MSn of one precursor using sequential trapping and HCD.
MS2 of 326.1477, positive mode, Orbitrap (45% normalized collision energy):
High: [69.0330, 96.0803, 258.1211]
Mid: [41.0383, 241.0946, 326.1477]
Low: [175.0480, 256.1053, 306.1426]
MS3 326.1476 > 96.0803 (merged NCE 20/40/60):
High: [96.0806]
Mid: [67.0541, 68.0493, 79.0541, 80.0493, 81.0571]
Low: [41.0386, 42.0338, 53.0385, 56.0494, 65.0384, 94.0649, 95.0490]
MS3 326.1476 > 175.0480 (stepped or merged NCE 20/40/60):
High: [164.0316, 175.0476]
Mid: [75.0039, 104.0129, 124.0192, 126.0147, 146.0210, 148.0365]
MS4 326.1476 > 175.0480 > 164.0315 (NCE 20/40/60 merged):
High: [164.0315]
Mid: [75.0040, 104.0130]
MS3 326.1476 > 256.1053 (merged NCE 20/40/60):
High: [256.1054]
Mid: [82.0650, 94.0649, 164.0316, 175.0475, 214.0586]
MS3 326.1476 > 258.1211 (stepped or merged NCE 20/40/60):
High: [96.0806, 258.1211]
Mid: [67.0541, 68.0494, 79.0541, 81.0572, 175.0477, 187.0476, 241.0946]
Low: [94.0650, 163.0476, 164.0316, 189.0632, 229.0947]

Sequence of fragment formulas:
C16H19F3N3O+ -(C10H9F3N2O)-> C6H10N+
C16H19F3N3O+ -(C9H13NO)-> C7H6F3N2+
C16H19F3N3O+ -(C4H6O)-> C12H13F3N3+
C16H19F3N3O+ -(C4H4O)-> C12H15F3N3+
adduct: [M+H]+
formula: C16H18F3N3O
smiles: O=C(C1CC1)N1CCC2CN(c3ccc(C(F)(F)F)cn3)CC21
